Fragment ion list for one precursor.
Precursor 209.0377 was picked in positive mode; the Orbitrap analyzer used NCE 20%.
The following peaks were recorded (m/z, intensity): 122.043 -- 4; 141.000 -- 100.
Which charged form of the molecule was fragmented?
[M+H]+
What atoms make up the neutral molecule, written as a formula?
C9H8N2O2S
SMILES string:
s1cc(Cn2cccn2)cc1C(=O)O
